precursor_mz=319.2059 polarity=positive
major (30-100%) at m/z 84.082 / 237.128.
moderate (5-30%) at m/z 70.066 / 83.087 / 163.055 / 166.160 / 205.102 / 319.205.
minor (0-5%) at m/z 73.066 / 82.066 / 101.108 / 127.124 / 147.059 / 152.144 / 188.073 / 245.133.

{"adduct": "[M+H]+", "formula": "C15H30N2O3S", "smiles": "COC(C)CS(=O)(=O)NCC1CCCN1C1CCCCC1", "name": "N-[(1-cyclohexylpyrrolidin-2-yl)methyl]-2-methoxypropane-1-sulfonamide", "instrument": "Bruker timsTOF Pro 2", "collision_energy": "40 eV", "ccs": "173.8"}
